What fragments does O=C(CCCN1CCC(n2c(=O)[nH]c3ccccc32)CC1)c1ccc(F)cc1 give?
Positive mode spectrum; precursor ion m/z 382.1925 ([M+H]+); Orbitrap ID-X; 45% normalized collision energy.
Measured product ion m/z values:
123.0239(75%) "C7H4FO+"
165.0709(100%) "C10H10FO+"
